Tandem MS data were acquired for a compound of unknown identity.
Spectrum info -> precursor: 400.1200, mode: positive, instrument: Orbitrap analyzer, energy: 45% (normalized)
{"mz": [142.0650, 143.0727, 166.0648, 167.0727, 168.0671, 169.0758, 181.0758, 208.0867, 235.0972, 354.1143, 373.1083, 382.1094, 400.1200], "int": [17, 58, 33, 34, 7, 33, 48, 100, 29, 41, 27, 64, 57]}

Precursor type [M+H]+; M(neutral) = 400.1200 - 1.0073 = 399.1127 Da.
Candidates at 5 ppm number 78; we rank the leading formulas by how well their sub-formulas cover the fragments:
C22H14FN5O2 -1.1 ppm, 100%
C13H16F2N9O2P -1.4 ppm, 100%
C10H23ClN9O2PS +1.4 ppm, 97%
C14H18FN7O4S +0.6 ppm, 94%
Candidate C22H14FN5O2 preferred (-1.1 ppm, RDBE 18); candidates such as C13H16F2N9O2P achieve the same coverage only with more heteroatom kinds.
Given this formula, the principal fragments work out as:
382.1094 C22H13FN5O+, loss of water (H2O)
354.1143 C21H13FN5+, loss of formic acid (or H2O + CO) (CH2O2)
142.0650 C10H8N+, loss of C12H7FN4O2
These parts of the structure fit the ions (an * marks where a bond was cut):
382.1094 *C(=O)c1ccc(-c2cnc3ncc(Cc4ccc5ncccc5c4)n3n2)cc1F
354.1143 *c1ccc(-c2cnc3ncc(Cc4ccc5ncccc5c4)n3n2)cc1F
142.0650 *Cc1ccc2ncccc2c1
Note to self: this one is O=C(O)c1ccc(-c2cnc3ncc(Cc4ccc5ncccc5c4)n3n2)cc1F, C22H14FN5O2.
